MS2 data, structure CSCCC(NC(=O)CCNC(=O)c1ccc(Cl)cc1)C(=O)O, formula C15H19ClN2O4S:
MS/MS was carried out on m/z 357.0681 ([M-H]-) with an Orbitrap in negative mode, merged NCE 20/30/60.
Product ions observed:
# Ion m/z,Rel. Int. [%]
41.998,52
46.995,69
96.045,4
110.060,7
148.043,58
154.005,100
154.050,19
158.063,8
184.042,2
202.053,69
265.073,3
309.063,4
313.076,8
357.066,62
